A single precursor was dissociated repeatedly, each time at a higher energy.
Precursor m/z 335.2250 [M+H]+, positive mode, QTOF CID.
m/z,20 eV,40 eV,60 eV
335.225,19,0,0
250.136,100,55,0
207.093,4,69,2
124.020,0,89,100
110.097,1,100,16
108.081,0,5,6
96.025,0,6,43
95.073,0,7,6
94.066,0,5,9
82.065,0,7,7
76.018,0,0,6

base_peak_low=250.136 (C13H17FN3O+); base_peak_high=124.020 (C6H3FNO+)
Assigned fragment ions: 250.136 C13H17FN3O+; 207.093 C11H12FN2O+; 124.020 C6H3FNO+; 110.097 C7H12N+; 96.025 C5H3FN+. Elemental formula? C18H27FN4O. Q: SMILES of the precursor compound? N(CC1(N2CCCCC2)CCN(C)CC1)C(=O)c1ccncc1F.
